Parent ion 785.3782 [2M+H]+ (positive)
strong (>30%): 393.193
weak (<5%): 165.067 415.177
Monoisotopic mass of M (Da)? 392.1848. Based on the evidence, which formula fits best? C22H24N4O3. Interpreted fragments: 393.193 C22H25N4O3+. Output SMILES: CCn1ccc(=O)c(NC(=O)C2CCOC2c2cnn(Cc3ccccc3)c2)c1. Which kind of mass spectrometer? Bruker timsTOF Pro 2. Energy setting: 20 eV. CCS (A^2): 279.4.
